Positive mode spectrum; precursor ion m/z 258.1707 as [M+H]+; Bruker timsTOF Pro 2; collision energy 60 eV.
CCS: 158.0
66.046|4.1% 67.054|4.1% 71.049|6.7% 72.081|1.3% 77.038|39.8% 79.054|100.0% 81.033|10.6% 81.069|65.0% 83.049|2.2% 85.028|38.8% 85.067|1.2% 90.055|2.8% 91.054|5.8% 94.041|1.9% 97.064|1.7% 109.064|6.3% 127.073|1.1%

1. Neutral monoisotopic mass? 257.1627
2. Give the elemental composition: C13H23NO4
3. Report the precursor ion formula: C13H24NO4+
4. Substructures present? ester, amide, methoxy
5. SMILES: COC(=O)CN(C(=O)CCC1CCCO1)C(C)C
